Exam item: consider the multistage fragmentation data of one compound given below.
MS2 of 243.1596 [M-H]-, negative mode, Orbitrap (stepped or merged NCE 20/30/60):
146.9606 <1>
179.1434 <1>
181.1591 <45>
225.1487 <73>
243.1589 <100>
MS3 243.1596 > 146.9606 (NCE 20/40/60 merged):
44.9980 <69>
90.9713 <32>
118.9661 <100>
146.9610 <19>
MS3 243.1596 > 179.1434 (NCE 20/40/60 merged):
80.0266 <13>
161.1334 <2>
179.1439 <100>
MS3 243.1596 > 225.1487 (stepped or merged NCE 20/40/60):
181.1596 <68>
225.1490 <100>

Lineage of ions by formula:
C13H23O4- -(CH4O3)-> C12H19O-
C13H23O4- -(H2O)-> C13H21O3-
FORMULA	C13H24O4
NP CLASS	Fatty acids > Fatty Acids and Conjugates > Dicarboxylic acids
SMILES	O=C(O)CCCCCCCCCCCC(=O)O
NAME	Tridecanedioic acid
REPORTED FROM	Arabidopsis thaliana
